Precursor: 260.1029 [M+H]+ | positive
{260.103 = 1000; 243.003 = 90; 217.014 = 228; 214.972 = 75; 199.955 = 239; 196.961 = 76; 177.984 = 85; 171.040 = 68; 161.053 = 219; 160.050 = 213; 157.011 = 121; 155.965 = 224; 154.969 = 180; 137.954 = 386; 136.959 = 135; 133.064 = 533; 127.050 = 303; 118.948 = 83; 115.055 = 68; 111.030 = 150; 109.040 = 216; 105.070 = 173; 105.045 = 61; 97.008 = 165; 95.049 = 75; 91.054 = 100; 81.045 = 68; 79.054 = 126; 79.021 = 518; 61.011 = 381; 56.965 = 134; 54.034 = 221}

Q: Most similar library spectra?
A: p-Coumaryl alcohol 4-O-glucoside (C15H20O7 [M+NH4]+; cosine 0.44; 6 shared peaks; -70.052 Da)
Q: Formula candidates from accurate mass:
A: C13H13N3O3 (-0.3 ppm), C6H19ClN5O2P (-3.3 ppm), C10H14FN3O4 (-4.7 ppm); 11 CHNOPSFCl formulas within 5 ppm
Q: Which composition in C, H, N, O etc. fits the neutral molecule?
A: C13H13N3O3
Q: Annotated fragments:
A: 127.050 C5H7N2O2+; 109.040 C5H5N2O+; 91.054 C7H7+; 81.045 C4H5N2+; 79.054 C6H7+
Q: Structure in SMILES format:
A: Cc1ccc(NC(=O)c2cc(C(=O)O)nn2C)cc1
Q: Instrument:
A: Orbitrap ID-X
Q: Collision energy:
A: NCE 20/30/60 merged
